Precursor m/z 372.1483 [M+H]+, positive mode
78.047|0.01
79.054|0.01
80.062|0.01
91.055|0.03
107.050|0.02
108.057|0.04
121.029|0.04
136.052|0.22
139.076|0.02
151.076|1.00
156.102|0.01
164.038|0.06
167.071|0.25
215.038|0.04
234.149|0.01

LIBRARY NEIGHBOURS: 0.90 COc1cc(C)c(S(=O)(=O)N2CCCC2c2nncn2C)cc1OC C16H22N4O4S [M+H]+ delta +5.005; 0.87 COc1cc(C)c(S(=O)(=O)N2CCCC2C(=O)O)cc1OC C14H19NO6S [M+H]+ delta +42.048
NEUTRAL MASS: 371.1403
CANDIDATE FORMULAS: C17H25NO6S (+2.1 ppm), C11H23F5N3O3P (+3.5 ppm), C13H18F5N5O2 (+8.0 ppm); 78 CHNOPSFCl formulas within 10 ppm
FORMULA: C17H25NO6S
FRAGMENTS: 215.038 C9H11O4S+; 164.038 C5H10NO3S+; 151.076 C9H11O2+; 136.052 C8H8O2+; 121.029 C7H5O2+; 108.057 C7H8O+
SMILES: CCOC(=O)C1CCCCN1S(=O)(=O)c1cc(OC)c(OC)cc1C
INSTRUMENT: Bruker timsTOF Pro 2
COLLISION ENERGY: 40 eV
CCS: 181.5
